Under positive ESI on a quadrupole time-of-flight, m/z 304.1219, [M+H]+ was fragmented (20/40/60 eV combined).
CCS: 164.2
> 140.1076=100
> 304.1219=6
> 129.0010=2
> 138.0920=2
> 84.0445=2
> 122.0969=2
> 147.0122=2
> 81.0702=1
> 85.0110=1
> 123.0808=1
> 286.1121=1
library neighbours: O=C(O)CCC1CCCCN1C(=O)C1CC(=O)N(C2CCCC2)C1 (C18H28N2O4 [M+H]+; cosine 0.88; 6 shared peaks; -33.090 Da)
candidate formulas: C12H19FN3O3P (-0.6 ppm), C13H21NO5S (+1.9 ppm), C14H17N5OS (-2.5 ppm), C19H14FN3 (-8.4 ppm); 36 CHNOPSFCl formulas within 10 ppm
formula: C13H21NO5S
smiles: O=C(O)CCC1CCCCN1C(=O)C1CCS(=O)(=O)C1
